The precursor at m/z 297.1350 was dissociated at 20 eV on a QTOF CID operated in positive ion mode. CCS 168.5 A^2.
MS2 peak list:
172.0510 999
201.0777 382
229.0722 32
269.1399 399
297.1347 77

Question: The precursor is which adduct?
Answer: [M+H-NH3]+
Question: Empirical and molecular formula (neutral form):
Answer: C16H19N5O2
Question: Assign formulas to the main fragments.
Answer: 269.1399 C15H17N4O+, 229.0722 C11H9N4O2+, 201.0777 C10H9N4O+, 172.0510 C9H6N3O+
Question: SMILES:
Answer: NC(=O)CN(C(=O)c1cnn(-c2ccccc2)n1)C1CCCC1
